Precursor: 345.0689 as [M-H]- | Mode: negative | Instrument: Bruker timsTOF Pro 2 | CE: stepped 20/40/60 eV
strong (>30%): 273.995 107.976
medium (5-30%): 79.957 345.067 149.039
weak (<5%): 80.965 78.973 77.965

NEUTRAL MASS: 346.0754
PRECURSOR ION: C14H18ClN2O4S-
FRAGMENTS: 273.995 C10H9ClNO4S-, 149.039 C4H9N2O2S-, 79.957 O3S-
NEUTRAL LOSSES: C4H9N (pyrrolidine) to 273.995
FORMULA: C14H19ClN2O4S
RDBE: 6
SMILES: O=C(O)C(CNS(=O)(=O)N1CCCC1)Cc1ccccc1Cl
NAME: 2-[(2-chlorophenyl)methyl]-3-[(pyrrolidine-1-sulfonyl)amino]propanoic acid
